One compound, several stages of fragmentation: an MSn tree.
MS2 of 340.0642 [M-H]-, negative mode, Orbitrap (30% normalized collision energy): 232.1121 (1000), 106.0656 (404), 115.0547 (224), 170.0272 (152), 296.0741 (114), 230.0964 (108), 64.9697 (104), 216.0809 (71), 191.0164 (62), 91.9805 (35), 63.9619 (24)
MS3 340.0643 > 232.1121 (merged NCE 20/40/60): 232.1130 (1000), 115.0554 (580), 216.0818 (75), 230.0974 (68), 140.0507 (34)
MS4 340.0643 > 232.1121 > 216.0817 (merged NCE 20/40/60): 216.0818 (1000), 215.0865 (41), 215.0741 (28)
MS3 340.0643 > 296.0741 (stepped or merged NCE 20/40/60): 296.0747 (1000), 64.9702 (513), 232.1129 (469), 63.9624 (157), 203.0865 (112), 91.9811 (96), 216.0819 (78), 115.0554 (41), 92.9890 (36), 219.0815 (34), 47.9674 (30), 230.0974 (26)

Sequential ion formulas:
C18H14NO4S- -(CO2)-> C17H14NO2S-
FORMULA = C18H15NO4S
NAME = 2-[methyl(1-naphthylsulfonyl)amino]benzoic acid
SMILES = CN(c1ccccc1C(=O)O)S(=O)(=O)c1cccc2ccccc12
